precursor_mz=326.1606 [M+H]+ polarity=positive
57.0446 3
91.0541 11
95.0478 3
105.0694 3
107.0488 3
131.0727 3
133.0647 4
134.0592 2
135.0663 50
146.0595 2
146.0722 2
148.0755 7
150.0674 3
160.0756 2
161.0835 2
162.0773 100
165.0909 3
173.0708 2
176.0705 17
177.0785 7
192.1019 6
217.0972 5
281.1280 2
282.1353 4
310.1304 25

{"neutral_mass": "325.1539", "formula": "C17H19N5O2", "fragments": "310.1304 C16H16N5O2+; 162.0773 C7H8N5+; 135.0663 C6H7N4+", "smiles": "COc1cc2c(cc1OC)CN(c1ccc3nnc(C)n3n1)CC2", "instrument": "Orbitrap ID-X", "collision_energy": "NCE 60"}
